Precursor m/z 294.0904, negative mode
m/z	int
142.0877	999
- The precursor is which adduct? [M-H]-
- Give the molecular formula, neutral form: C15H18ClNO3
- Give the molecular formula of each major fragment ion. 142.0877 C7H12NO2-
- Best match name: 1-[2-(4-chlorophenyl)acetamido]cyclohexane-1-carboxylic acid
- Proposed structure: O=C(O)C1(NC(=O)Cc2ccc(Cl)cc2)CCCCC1
- Which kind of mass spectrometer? Bruker timsTOF Pro 2
- Energy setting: 40 eV
- CCS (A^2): 174.6
